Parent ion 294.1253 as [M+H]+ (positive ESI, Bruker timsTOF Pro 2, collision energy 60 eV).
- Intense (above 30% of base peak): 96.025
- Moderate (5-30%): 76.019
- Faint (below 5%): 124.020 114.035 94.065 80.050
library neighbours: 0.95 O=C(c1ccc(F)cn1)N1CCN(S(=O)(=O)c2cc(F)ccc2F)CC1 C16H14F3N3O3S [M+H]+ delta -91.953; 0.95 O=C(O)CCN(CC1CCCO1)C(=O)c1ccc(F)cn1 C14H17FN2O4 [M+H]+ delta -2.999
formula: C14H16FN3O3
smiles: NC(=O)C12CCOCC1CN(C(=O)c1ccc(F)cn1)C2
